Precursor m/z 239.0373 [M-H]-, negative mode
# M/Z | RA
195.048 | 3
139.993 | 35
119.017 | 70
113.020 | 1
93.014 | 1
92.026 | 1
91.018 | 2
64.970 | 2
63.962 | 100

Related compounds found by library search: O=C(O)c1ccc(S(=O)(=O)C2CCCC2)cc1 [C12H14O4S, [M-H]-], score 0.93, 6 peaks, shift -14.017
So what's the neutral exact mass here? 240.0456
Assigned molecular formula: C11H12O4S
What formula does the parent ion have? C11H11O4S-
What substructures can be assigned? carboxylic acid, sulfone, benzene ring
Write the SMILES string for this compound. O=C(O)c1ccc(S(=O)(=O)C2CCC2)cc1
Instrument: Orbitrap ID-X
CE: NCE 60
